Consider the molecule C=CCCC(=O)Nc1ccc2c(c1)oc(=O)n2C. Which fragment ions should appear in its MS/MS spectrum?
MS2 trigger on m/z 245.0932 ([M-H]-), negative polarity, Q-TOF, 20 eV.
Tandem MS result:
245.0931 (999, C13H13N2O3-), 189.0308 (323, C9H5N2O3-), 161.0358 (319, C8H5N2O2-), 163.0515 (287, C8H7N2O2-), 175.0157 (229, C8H3N2O3-), 148.0280 (183, C7H4N2O2-), 186.0567 (63), 230.0690 (53, C12H10N2O3-), 81.0357 (21, C5H5O-)
CCS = 159.1
